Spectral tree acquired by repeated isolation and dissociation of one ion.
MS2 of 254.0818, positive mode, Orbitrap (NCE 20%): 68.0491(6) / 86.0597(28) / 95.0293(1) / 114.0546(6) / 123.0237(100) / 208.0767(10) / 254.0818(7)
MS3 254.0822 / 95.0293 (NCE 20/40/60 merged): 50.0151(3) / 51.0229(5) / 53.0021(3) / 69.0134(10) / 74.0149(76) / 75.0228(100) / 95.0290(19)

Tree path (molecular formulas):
C12H13FNO4+, minus C6H9NO4 gives C6H4F+
1. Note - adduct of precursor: [M+H]+
2. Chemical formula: C12H12FNO4
3. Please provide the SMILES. O=C(O)C1CC(O)CN1C(=O)c1ccc(F)cc1
